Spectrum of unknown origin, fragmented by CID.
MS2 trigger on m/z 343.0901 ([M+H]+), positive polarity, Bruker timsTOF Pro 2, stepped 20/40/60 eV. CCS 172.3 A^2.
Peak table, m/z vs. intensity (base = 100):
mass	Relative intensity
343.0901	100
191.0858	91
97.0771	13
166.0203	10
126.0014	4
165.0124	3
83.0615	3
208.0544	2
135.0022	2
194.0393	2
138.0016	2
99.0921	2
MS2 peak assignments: 191.0858 C7H15N2O2S+; 166.0203 C7H6N2OS+; 97.0771 C5H9N2+
m/z 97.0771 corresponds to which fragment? C5H9N2+
Elemental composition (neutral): C13H18N4O3S2
RDBE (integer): 7
Proposed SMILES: c1csc2c(=O)[nH]c(CN3CCN(S(=O)(=O)CC)CC3)nc12
Compound: 2-{[4-(ethanesulfonyl)piperazin-1-yl]methyl}-3H,4H-thieno[3,2-d]pyrimidin-4-one
